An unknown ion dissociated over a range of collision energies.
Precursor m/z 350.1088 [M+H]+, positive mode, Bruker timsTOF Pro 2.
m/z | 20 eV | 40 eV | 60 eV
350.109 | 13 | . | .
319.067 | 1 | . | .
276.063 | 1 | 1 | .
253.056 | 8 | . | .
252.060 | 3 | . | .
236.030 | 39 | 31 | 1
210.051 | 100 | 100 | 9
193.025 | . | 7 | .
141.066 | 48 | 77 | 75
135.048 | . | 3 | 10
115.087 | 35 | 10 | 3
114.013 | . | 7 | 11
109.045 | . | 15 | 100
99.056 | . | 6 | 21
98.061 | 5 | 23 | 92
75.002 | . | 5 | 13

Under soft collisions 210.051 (C9H9FN3S+) leads; under hard collisions 109.045 (C7H6F+) leads.
1. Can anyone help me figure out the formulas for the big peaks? 236.030 C10H7FN3OS+; 210.051 C9H9FN3S+; 141.066 C6H9N2O2+; 115.087 C5H11N2O+; 109.045 C7H6F+; 99.056 C4H7N2O+; 98.061 C5H8NO+
2. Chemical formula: C15H16FN5O2S
3. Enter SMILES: CN1CC(NC(=O)Nc2nnc(Cc3cccc(F)c3)s2)CC1=O
